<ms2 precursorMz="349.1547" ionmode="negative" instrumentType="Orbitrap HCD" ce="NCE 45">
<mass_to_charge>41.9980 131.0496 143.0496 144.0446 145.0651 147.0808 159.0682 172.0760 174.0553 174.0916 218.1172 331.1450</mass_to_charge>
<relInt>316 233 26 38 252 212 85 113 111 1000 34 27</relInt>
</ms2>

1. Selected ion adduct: [M-H]-
2. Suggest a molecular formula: C21H22N2O3
3. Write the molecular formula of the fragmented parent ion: C21H21N2O3-
4. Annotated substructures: amide, phenol, benzene ring
5. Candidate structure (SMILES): C(N)(=O)c1ccccc1CCC(=O)N1Cc2ccc(O)cc2C2(CC2)C1
